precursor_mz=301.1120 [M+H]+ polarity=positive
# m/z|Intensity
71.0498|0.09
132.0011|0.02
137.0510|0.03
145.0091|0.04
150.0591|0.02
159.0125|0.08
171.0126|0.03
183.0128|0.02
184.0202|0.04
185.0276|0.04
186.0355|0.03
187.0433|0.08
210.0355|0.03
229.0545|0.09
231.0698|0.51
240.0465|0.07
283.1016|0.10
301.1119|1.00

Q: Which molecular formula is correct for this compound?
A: C14H18ClFN2O2
Q: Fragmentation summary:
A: 283.1016 C14H17ClFN2O+, 231.0698 C10H13ClFN2O+, 229.0545 C10H11ClFN2O+, 159.0125 C6H5ClFN2+, 71.0498 C4H7O+
Q: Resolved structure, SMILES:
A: CCCC(=O)Nc1ccc(Cl)c(F)c1N1CCOCC1
Q: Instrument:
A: Bruker timsTOF Pro 2
Q: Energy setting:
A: stepped 20/40/60 eV
Q: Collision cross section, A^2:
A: 165.3
